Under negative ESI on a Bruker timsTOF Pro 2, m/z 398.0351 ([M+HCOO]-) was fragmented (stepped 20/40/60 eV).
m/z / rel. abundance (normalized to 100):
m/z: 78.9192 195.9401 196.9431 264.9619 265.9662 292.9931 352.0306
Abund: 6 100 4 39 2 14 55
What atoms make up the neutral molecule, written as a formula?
C14H16BrN3O3
Interpreted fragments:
352.0306 C14H15BrN3O3-, 264.9619 C10H6BrN2O2-, 195.9401 C7H3BrNO-
Structure, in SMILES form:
NC(=O)CC1(O)CCCN(c2noc3ccc(Br)cc23)C1
